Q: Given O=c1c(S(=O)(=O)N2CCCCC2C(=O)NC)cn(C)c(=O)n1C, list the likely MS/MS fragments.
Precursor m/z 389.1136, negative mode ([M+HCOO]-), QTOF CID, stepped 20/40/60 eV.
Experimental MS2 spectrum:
# s (>30%)
82.030 [C4H4NO-], 139.051 [C6H7N2O2-], 203.013 [C6H7N2O4S-], 343.107 [C13H19N4O5S-], 345.123 [C13H21N4O5S-]
# m (5-30%)
141.103 [C7H13N2O-], 148.007 [C4H6NO3S-], 229.065
